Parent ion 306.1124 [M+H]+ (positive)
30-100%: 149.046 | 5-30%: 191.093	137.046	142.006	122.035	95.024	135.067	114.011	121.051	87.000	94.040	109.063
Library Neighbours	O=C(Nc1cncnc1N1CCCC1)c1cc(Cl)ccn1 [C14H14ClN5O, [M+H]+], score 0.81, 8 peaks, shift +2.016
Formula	C14H16ClN5O
Fragments	191.093 C9H11N4O+, 149.046 C6H5N4O+, 137.046 C5H5N4O+
Smiles	Cn1cc(Cl)cc1C(=O)Nc1cncnc1N1CCCC1
Instrument	Bruker timsTOF Pro 2
Collision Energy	60 eV
Ccs	173.6
